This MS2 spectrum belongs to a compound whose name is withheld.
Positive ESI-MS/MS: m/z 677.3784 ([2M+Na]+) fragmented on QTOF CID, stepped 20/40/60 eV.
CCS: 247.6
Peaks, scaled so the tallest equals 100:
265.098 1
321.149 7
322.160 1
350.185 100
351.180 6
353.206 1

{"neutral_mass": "327.1947", "precursor_ion": "C38H50N6NaO4+", "fragments": "350.185 C19H25N3NaO2+", "formula": "C19H25N3O2", "rdbe": "9", "groups": "amide, tertiary amine, benzene ring, indole, pyrrolidine", "smiles": "CCOc1cccc2[nH]cc(CC(=O)N3CC4CCN(C)C4C3)c12"}
